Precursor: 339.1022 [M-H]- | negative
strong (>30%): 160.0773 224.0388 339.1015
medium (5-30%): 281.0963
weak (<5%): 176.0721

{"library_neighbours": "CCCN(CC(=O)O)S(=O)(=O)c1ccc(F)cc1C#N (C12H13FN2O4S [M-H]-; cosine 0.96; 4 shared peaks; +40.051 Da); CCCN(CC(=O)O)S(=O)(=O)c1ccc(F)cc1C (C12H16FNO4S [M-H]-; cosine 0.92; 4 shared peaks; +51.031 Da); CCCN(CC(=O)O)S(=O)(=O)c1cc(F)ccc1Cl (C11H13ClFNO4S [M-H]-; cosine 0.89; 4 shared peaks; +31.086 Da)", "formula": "C15H20N2O5S", "fragments": "281.0963 C13H17N2O3S-; 224.0388 C10H10NO3S-; 160.0773 C10H10NO-", "smiles": "CCCN(CC(=O)O)S(=O)(=O)c1ccc2c(c1)CCCC(=O)N2", "instrument": "Bruker timsTOF Pro 2", "collision_energy": "20/40/60 eV combined", "ccs": "174.2"}
